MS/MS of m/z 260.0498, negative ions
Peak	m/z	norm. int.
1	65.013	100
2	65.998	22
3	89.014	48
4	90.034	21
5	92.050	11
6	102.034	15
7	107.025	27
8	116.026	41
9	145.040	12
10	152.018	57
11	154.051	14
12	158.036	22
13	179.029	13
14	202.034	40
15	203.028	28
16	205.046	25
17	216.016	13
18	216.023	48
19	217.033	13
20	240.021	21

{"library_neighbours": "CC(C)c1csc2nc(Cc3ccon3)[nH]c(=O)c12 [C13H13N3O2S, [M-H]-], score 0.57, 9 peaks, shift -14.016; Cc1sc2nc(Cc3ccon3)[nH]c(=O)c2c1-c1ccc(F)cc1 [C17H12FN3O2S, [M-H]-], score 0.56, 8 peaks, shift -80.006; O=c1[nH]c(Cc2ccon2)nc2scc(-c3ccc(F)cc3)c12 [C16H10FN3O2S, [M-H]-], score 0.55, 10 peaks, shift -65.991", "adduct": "[M-H]-", "candidate_formulas": "C12H11N3O2S (-0.5 ppm), C10H5F2N7 (-1.4 ppm), C7H14F3N3S2 (-4.0 ppm), C9H9F6NO (-6.7 ppm), C11H16ClNO2S (-7.5 ppm); 32 CHNOPSFCl formulas within 10 ppm", "formula": "C12H11N3O2S", "smiles": "Cc1sc2nc(Cc3ccon3)[nH]c(=O)c2c1C", "instrument": "Bruker timsTOF Pro 2", "collision_energy": "60 eV", "ccs": "168.3"}
